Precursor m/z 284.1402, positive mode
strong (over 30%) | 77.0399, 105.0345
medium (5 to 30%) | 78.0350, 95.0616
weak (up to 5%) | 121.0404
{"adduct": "[M+H]+", "formula": "C16H17N3O2", "fragments": "121.0404 C6H5N2O+; 105.0345 C7H5O+; 95.0616 C5H7N2+; 78.0350 C5H4N+; 77.0399 C6H5+", "rdbe": "10", "smiles": "O=C(CCCNC(=O)c1ccccc1)Nc1cccnc1", "instrument": "Bruker timsTOF Pro 2", "collision_energy": "60 eV", "ccs": "172.7"}
